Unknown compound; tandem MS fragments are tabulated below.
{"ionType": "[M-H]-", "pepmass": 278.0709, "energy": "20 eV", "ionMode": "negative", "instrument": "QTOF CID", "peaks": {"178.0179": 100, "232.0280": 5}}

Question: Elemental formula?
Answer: C13H14ClN3O2
Question: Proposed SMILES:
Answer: CCOC(=O)CCNc1ncnc2cc(Cl)ccc12
Question: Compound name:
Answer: ethyl 3-[(7-chloroquinazolin-4-yl)amino]propanoate
